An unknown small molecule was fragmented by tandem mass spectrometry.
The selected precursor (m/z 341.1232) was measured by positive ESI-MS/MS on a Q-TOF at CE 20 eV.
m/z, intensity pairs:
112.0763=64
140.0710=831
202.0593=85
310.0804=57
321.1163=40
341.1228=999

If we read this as [M+H]+, the neutral should be 341.1232 - 1.0073 = 340.1159 Da.
Accurate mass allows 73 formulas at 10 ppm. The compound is C15H15F3N4O2 (+3.6 ppm, 9 rings plus double bonds).
Sub-formulas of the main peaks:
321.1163 C15H15F2N4O2+, loss of hydrogen fluoride (FH)
310.0804 C14H11F3N3O2+, loss of methylamine (CH5N)
202.0593 C8H7F3N3+, loss of C7H9NO2
140.0710 C7H10NO2+, loss of C8H6F3N3
112.0763 C6H10NO+, loss of C9H6F3N3O
Best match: CN1CCC(C(=O)Nc2cc(C(F)(F)F)c3cn[nH]c3c2)CC1=O [C15H15F3N4O2]
